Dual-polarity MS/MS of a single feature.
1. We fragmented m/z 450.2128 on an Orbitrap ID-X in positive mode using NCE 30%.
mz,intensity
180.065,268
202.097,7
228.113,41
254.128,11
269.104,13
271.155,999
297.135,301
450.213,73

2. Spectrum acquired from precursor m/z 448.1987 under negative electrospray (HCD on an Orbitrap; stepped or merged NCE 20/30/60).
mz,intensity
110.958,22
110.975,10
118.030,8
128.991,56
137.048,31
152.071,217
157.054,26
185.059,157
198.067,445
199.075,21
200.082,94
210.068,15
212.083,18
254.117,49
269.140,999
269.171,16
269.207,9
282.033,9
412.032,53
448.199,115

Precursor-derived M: 449.2055 from 450.2128 as [M+H]+, 449.2060 from 448.1987 as [M-H]-.
1. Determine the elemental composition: C24H27N5O4
2. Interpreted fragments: from the [M-H]- precursor, 269.140 C15H17N4O-; 200.082 C11H10N3O-; 198.067 C11H8N3O-; 185.059 C10H7N3O-; 137.048 C7H7NO2-
3. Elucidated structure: COc1ccc(-c2ccc(N3CCN(C(=O)Nc4cc(OC)cc(OC)c4)CC3)nn2)cc1
